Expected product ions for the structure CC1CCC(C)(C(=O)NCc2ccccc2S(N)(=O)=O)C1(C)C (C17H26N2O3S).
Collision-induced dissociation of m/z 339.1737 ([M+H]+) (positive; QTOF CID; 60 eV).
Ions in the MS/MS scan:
- major (over 30%): 69.070, 83.086, 134.007
- moderate (5 to 30%): 90.034, 109.011, 125.006
- minor (up to 5%): 67.055, 77.039, 106.066, 152.017, 153.000, 170.027
Collision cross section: 176.8
